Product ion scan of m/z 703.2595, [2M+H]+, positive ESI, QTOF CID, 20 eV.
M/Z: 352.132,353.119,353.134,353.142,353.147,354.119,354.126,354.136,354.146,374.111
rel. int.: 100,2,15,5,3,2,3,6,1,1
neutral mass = 351.1253
formula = C16H21N3O4S
precursor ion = C32H43N6O8S2+
